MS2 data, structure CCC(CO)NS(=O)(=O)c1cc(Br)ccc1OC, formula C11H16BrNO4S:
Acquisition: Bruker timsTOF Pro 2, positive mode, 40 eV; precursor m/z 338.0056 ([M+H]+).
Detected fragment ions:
abundant (30-100%)	154.9497 [C6H4Br+] 78.0466 [C6H6+]
less abundant (5-30%)	250.9201 200.9552 184.9567 158.9634 156.9652 [C6H6Br+] 106.0414 [C7H6O+] 94.0416 77.0386 [C6H5+]
Ion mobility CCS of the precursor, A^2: 162.1
